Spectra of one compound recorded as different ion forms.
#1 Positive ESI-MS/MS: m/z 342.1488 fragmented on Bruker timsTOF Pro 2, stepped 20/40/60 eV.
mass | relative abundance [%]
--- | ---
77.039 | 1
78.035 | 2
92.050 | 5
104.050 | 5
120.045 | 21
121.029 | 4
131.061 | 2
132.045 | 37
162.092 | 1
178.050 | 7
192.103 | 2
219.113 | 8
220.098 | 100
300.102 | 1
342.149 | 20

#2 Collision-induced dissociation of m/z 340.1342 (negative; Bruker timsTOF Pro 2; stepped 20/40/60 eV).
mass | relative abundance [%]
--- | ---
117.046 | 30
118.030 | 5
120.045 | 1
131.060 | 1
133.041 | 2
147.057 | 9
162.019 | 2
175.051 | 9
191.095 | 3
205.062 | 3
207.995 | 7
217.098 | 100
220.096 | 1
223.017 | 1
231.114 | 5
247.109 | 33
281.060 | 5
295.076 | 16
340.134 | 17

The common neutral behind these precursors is 341.1415 from 342.1488 as [M+H]+; 341.1415 from 340.1342 as [M-H]-.
- Molecular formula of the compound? C15H23N3O4S
- Base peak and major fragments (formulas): from the [M+H]+ precursor, 220.098 C12H14NO3+, 178.050 C9H8NO3+, 132.045 C8H6NO+, 120.045 C7H6NO+, 92.050 C6H6N+
- What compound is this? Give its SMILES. c1cc(C(=O)N=S(C)(=O)N(C)C)ccc1NC(=O)COC(C)C
